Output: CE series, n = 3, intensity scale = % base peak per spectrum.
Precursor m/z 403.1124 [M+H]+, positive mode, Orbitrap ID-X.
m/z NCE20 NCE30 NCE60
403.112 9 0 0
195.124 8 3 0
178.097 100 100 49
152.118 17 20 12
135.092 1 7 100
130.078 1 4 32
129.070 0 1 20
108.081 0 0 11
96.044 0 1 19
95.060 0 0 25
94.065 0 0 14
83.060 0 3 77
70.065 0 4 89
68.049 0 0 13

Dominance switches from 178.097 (C9H12N3O+) to 135.092 (C8H11N2+) across the collision energy range.
Q: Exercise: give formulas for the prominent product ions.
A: 178.097 C9H12N3O+; 152.118 C8H14N3+; 135.092 C8H11N2+; 130.078 C10H10+; 129.070 C10H9+; 108.081 C7H10N+; 96.044 C5H6NO+; 95.060 C5H7N2+
Q: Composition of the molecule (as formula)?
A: C19H23BrN4O
Q: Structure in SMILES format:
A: Cc1cnn(C2CCN(C(=O)NCC3(c4cccc(Br)c4)CC3)C2)c1
